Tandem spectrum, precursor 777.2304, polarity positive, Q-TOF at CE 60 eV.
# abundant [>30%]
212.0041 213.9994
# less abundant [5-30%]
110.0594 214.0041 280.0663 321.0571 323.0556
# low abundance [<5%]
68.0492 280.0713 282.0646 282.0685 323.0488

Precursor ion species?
[2M+H]+
Elemental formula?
C19H21ClN4OS
What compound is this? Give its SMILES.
Cc1noc(C)c1CSc1nnc(-c2ccccc2Cl)n1C1CCCC1
